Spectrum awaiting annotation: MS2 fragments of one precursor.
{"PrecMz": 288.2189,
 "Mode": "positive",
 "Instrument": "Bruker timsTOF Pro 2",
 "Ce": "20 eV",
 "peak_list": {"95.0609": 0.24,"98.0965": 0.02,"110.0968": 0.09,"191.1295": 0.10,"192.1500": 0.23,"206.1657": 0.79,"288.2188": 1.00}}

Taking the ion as [M+H]+, the neutral mass is 288.2189 - 1.0073 = 287.2116 Da.
A 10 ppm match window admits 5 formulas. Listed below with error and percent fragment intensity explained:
C13H26FN5O -1.8 ppm, 24%
C16H25N5 +2.2 ppm, 100%
C15H30ClN3 -4.2 ppm, 8%
C13H29N5S -9.6 ppm, 24%
Assigned: C16H25N5; ppm error +2.2; rings + double bonds 7.
Fragments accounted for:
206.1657 C12H20N3+, loss of C4H6N2
192.1500 C11H18N3+, loss of C5H8N2
110.0968 C7H12N+, loss of C9H14N4
95.0609 C5H7N2+, loss of C11H19N3
Proposed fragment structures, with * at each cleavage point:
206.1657 *CN1CCCCC1Cn1nc(C)cc1C
110.0968 *CC1CCCCN1C*
Verdict: 2-[(3,5-dimethyl-1H-pyrazol-1-yl)methyl]-1-[(1-methyl-1H-imidazol-2-yl)methyl]piperidine, formula C16H25N5, SMILES Cc1cc(C)n(CC2CCCCN2Cc2nccn2C)n1.
